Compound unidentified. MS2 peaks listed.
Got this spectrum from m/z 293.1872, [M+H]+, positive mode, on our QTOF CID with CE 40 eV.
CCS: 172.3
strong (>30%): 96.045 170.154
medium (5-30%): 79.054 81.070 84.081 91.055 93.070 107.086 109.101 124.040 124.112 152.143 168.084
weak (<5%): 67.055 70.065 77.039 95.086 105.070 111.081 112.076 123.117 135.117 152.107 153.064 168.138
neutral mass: 292.1787
precursor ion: C16H25N2O3+
fragments: 170.154 C10H20NO+, 124.040 C6H6NO2+, 96.045 C5H6NO+
diagnostic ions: 84.081 = tetrahydropyridinium (piperidine type)
formula: C16H24N2O3
rdbe: 6
groups: amide; piperidine
smiles: Cc1cc(CC(=O)N2CCCC(C3CCOCC3)C2)no1
